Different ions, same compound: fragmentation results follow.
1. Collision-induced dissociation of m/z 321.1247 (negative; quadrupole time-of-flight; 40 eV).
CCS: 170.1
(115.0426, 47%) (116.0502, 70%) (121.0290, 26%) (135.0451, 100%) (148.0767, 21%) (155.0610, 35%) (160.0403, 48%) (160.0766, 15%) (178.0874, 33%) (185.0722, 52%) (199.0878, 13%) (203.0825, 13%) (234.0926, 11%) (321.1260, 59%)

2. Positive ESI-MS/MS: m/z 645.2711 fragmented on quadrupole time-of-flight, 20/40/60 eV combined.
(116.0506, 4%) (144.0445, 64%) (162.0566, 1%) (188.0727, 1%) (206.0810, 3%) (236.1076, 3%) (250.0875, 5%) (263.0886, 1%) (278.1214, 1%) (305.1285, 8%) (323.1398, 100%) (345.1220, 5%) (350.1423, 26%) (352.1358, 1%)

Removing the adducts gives 322.1320 from 321.1247 as [M-H]-, 322.1319 from 645.2711 as [2M+H]+.
1. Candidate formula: C19H18N2O3
2. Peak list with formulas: from the [M-H]- precursor, 185.0722 C11H9N2O-, 160.0403 C9H6NO2-, 135.0451 C8H7O2-, 116.0502 C8H6N-, 115.0426 C8H5N-
3. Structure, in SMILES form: O=C(c1cccc2[nH]ccc12)N1CCOC(c2cccc(O)c2)C1
